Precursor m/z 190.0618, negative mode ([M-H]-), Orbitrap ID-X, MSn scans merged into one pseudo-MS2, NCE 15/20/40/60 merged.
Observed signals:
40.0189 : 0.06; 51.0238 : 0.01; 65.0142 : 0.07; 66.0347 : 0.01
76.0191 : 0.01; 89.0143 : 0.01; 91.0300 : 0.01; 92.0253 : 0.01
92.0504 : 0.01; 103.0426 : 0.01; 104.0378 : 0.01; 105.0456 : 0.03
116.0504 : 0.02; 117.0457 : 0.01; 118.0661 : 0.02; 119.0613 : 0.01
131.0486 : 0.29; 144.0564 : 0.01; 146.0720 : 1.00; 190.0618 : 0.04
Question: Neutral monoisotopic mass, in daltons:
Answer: 191.0695
Question: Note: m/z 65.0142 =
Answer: C3HN2-
Question: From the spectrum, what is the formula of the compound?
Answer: C9H9N3O2
Question: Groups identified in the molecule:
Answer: carboxylic acid, pyrazole
Question: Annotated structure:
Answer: c1ccc(-c2cc(C(=O)O)[nH]n2)n1C
